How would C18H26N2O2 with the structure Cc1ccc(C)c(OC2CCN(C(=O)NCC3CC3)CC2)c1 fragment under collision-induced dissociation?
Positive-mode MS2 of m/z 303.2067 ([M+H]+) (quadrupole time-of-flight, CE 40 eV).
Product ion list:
84.081, 100 "C5H10N+"
105.071, 95 "C8H9+"
135.081, 58 "C9H11O+"
161.097, 31 "C11H13O+"
123.081, 18 "C8H11O+"
121.066, 17 "C8H9O+"
110.061, 16 "C6H8NO+"
204.103, 13 "C12H14NO2+"
